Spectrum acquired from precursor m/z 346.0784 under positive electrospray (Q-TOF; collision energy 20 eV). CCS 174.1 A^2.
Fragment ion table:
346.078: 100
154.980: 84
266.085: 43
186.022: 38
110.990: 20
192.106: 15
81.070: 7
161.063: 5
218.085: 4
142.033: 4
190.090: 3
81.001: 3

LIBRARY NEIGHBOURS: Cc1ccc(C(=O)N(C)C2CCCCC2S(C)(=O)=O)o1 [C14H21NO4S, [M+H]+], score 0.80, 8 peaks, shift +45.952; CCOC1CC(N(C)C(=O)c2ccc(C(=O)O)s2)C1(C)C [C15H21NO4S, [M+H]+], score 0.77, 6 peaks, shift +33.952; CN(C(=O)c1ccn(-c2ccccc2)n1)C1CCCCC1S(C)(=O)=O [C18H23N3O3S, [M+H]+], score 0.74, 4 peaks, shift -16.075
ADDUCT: [M+H]+
FORMULA: C14H19NO5S2
FRAGMENTS: 266.085 C13H16NO3S+, 192.106 C8H18NO2S+, 186.022 C7H8NO3S+, 154.980 C6H3O3S+, 110.990 C5H3OS+
RDBE: 6
SMILES: CN(C(=O)c1ccc(C(=O)O)s1)C1CCCCC1S(C)(=O)=O
